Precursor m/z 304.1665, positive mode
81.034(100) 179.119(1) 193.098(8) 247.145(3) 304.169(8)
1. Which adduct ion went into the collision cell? [M+H]+
2. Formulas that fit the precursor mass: C8H23ClFN7O2 (+2.1 ppm), C15H26ClNO3 (-3.0 ppm), C16H21N3O3 (+3.1 ppm), C12H25F3NO2P (+5.7 ppm), C9H18FN9O2 (+8.2 ppm); 21 CHNOPSFCl formulas within 10 ppm
3. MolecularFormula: C16H21N3O3
4. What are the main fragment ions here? 193.098 C10H13N2O2+, 81.034 C5H5O+
5. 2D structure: Cc1nc(C(C)(C)C)[nH]c(=O)c1C(=O)N(C)Cc1ccco1
6. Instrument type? Bruker timsTOF Pro 2
7. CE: stepped 20/40/60 eV
8. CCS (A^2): 172.9
